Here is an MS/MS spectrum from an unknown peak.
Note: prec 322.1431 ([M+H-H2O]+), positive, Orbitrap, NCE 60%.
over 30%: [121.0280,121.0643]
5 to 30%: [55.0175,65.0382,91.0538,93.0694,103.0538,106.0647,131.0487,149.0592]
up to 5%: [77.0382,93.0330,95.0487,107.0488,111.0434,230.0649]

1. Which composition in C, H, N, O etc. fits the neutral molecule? C20H21NO4
2. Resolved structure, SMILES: CCOc1ccccc1C(=O)NCC(C)(O)c1cc2ccccc2o1
